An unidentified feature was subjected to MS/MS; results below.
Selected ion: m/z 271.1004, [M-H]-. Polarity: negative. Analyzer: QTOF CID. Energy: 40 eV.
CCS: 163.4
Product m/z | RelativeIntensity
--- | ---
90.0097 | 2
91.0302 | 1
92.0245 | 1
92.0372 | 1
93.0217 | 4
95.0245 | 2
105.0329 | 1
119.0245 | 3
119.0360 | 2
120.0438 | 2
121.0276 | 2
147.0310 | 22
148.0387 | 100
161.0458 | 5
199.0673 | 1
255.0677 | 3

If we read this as [M-H]-, the neutral should be 271.1004 + 1.0073 = 272.1077 Da.
Candidates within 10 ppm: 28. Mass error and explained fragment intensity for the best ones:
C6H15ClF2N8 +0.2 ppm, 92%
C14H13FN4O +1.2 ppm, 100%
C11H14F2N4O2 -3.0 ppm, 100%
C9H16N6O2S +7.8 ppm, 100%
The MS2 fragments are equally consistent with C14H13FN4O and with C11H14F2N4O2; C14H13FN4O is the formula (+1.2 ppm, RDBE 10).
Peak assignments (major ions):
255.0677 C13H8FN4O-, loss of CH4
161.0458 C7H5N4O-, loss of C7H7F
148.0387 C6H4N4O-, loss of C8H8F
147.0310 C6H3N4O-, loss of C8H9F
119.0245 C6H3N2O-, loss of C8H9FN2
Pieces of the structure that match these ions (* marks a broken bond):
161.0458 *CNc1ncnc2onc(C)c12
148.0387 *Nc1ncnc2onc(C)c12
147.0310 *Nc1ncnc2onc(C)c12
The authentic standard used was N-[(4-fluoro-3-methylphenyl)methyl]-3-methyl-[1,2]oxazolo[5,4-d]pyrimidin-4-amine, C14H13FN4O, SMILES Cc1cc(CNc2ncnc3onc(C)c23)ccc1F.
